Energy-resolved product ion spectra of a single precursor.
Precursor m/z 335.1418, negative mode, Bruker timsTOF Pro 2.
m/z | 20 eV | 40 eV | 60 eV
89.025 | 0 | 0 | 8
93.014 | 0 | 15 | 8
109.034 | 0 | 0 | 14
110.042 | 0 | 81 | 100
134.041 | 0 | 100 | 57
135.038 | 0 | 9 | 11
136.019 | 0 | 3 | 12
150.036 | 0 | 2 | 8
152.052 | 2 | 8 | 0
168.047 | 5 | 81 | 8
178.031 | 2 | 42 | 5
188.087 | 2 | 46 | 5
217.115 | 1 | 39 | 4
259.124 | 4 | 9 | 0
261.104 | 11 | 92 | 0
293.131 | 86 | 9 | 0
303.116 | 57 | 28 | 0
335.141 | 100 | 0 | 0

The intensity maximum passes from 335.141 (C17H20FN2O4-) at low energy to 110.042 (C6H5FN-) at high energy.
1. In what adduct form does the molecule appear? [M-H]-
2. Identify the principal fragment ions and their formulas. 303.116 C16H16FN2O3-, 293.131 C15H18FN2O3-, 261.104 C14H14FN2O2-, 217.115 C13H14FN2-, 188.087 C12H11FN-, 178.031 C9H5FNO2-, 168.047 C8H7FNO2-, 134.041 C8H5FN-
3. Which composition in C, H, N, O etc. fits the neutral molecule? C17H21FN2O4
4. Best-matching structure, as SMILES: c1c(F)ccc(C(=O)OC)c1NC(=O)CC1CCCCN1C(C)=O
